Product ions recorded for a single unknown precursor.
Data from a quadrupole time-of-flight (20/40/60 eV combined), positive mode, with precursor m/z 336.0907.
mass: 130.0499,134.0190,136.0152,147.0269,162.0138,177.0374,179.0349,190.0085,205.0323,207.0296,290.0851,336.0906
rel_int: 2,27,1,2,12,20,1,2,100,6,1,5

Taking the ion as [M+H]+, the neutral mass is 336.0907 - 1.0073 = 335.0834 Da.
Accurate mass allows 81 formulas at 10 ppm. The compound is C16H17NO5S (+2.0 ppm, 9 rings plus double bonds).
Major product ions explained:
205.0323 C11H9O2S+, loss of C5H9NO3
177.0374 C10H9OS+, loss of C6H9NO4
162.0138 C9H6OS+, loss of C7H12NO4
134.0190 C8H6S+, loss of C8H12NO5
Observed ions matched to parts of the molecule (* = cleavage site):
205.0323 *C(=O)c1sc2ccc(OC)cc2c1C
177.0374 *c1sc2ccc(OC)cc2c1C
Identified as 4-(5-methoxy-3-methyl-1-benzothiophene-2-carbonyl)morpholine-2-carboxylic acid (C16H17NO5S); SMILES: COc1ccc2sc(C(=O)N3CCOC(C(=O)O)C3)c(C)c2c1
